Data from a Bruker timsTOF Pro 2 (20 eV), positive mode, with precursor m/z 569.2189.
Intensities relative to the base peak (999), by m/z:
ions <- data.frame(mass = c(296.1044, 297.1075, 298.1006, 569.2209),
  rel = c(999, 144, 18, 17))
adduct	[2M+Na]+
formula	C11H19N3O3S
